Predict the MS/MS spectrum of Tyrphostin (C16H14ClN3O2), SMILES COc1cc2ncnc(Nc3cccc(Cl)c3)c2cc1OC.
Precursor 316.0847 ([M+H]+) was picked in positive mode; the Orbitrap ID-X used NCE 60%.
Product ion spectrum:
Major: m/z 300.0546 [C15H11ClN3O2+]	272.0595 [C14H11ClN3O+]
Moderate: m/z 242.0486 [C13H9ClN3+]	270.0441 [C14H9ClN3O+]	255.0566	271.0518
Minor: m/z 254.0487 [C14H9ClN3+]	264.0776 [C15H10N3O2+]	236.0827 [C14H10N3O+]	282.0439 [C15H9ClN3O+]	301.0626 [C15H12ClN3O2+]	316.0862 [C16H15ClN3O2+]	190.0614 [C9H8N3O2+]
